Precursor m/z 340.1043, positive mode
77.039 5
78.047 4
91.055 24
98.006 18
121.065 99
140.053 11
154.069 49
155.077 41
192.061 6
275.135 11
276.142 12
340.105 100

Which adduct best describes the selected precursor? [M+H]+
Enter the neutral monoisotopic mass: 339.0963
Formulas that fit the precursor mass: C9H18F4N3O4P (-0.2 ppm), C16H21NO3S2 (+2.2 ppm), C10H14N9O3P (+3.8 ppm); 72 CHNOPSFCl formulas within 10 ppm
Identify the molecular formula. C16H21NO3S2
Diagnostic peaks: 91.055 = benzyl/tropylium, 77.039 = phenyl
Which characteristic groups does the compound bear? sulfone, methoxy, benzene ring, thiazole
Structure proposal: COc1cccc(CS(=O)(=O)Cc2csc(C(C)(C)C)n2)c1
Which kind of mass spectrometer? Bruker timsTOF Pro 2
CE: stepped 20/40/60 eV
Collision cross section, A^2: 171.8
